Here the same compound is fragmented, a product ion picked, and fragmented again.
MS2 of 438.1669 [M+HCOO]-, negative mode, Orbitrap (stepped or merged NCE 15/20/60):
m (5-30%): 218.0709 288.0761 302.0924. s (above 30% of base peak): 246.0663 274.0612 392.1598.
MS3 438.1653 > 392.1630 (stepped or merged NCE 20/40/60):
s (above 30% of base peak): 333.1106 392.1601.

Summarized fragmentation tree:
C23H24N3O6- -(CH2O2)-> C22H22N3O4-
FORMULA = C22H23N3O4
SMILES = COCCOc1cc2c(Nc3cccc(C#C)c3)ncnc2cc1OCCOC
NAME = Erlotinib
